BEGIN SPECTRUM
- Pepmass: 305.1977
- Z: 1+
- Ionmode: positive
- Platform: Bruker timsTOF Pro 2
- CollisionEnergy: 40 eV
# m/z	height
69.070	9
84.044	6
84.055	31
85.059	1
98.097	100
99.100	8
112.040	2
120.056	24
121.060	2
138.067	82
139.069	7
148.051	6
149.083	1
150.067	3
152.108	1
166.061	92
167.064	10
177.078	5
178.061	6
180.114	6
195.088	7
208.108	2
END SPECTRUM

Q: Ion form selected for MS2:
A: [M+H]+
Q: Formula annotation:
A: C16H24N4O2
Q: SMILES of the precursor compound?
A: CC(C)n1nccc1NC(=O)C1CC(=O)N(C2CCCC2)C1
